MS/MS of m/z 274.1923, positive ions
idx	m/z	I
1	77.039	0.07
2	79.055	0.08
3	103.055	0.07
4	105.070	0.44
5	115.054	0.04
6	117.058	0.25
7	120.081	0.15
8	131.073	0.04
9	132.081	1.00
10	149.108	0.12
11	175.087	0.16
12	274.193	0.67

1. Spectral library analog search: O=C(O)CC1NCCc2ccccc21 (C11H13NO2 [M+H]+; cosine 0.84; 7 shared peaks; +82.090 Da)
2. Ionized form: [M+H]+
3. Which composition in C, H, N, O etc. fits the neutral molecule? C16H23N3O
4. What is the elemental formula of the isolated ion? C16H24N3O+
5. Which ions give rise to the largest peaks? 175.087 C10H11N2O+, 132.081 C9H10N+, 120.081 C8H10N+, 117.058 C8H7N+, 105.070 C8H9+
6. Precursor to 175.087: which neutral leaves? C6H13N
7. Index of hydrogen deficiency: 7
8. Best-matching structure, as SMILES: C1NCc2ccc(CNC(=O)NC3CCCCC3)cc21
9. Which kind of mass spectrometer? Bruker timsTOF Pro 2
10. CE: stepped 20/40/60 eV
11. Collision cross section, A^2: 185.8
